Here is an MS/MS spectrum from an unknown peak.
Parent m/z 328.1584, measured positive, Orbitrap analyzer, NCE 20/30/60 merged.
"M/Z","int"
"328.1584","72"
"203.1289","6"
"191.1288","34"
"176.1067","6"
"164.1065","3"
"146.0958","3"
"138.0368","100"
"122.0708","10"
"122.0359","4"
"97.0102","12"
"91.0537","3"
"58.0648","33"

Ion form [M+H]+; neutral M computed as 328.1584 - 1.0073 = 327.1511.
There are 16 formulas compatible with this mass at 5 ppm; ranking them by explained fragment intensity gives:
C17H21N5S -2.0 ppm, 94%
C16H25NO4S +2.1 ppm, 77%
C14H19F2N5O2 +1.4 ppm, 48%
Flag: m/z 122.0708 has no C16H25NO4S-derived formula; C17H21N5S gives C6H8N3+.
Note: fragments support C17H21N5S best. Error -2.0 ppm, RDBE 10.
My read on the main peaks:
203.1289 C11H15N4+, loss of C6H7NS
191.1288 C10H15N4+, loss of C7H7NS
138.0368 C7H8NS+, loss of C10H14N4
122.0708 C6H8N3+, loss of C11H14N2S
91.0537 C7H7+, loss of C10H15N5S
58.0648 C3H8N+, loss of C14H14N4S
Fragment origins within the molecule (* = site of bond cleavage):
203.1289 *CN1CC2CN(c3ncccn3)CC2C1
191.1288 *N1CC2CN(c3ncccn3)CC2C1
138.0368 *Cc1nc2c(s1)CCC2
122.0708 *CN(C*)c1ncccn1
The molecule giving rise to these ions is c1cnc(N2CC3CN(Cc4nc5c(s4)CCC5)CC3C2)nc1 (C17H21N5S).
